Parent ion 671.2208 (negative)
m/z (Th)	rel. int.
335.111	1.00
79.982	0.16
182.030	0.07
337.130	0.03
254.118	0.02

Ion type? [2M-H]-
What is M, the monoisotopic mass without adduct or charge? 336.1144
Identify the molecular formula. C16H20N2O4S
Can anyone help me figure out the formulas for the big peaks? 79.982 H2NO2S-
Rings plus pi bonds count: 8
Annotation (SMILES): Cc1oc(C)c(C(=O)NCc2ccc(CS(N)(=O)=O)cc2)c1C
Which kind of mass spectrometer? Bruker timsTOF Pro 2
Collision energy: 40 eV
Collision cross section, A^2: 247.9
